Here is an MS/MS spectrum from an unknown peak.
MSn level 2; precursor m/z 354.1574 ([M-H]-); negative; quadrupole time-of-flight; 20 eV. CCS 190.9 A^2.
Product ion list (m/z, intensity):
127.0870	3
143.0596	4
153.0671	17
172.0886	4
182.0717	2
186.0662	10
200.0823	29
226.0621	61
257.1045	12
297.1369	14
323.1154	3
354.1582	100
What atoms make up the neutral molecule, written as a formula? C18H21N5O3. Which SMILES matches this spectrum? c1c(-n2cccc2)ccnc1C(=O)NCC(=O)N1CCCC1C(=O)NC.
